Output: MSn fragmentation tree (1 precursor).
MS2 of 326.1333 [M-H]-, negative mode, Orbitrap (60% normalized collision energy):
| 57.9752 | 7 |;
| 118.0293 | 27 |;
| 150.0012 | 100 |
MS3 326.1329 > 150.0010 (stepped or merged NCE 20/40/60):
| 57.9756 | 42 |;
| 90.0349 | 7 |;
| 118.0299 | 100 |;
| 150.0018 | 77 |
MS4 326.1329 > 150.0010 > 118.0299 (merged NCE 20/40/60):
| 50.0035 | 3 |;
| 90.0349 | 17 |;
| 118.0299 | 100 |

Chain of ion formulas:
C18H20N3OS- -(C11H16N2)-> C7H4NOS- -(S)-> C7H4NO-
- Which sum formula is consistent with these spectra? C18H21N3OS
- SMILES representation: COc1ccc(NC(=S)N2CCN(c3ccccc3)CC2)cc1
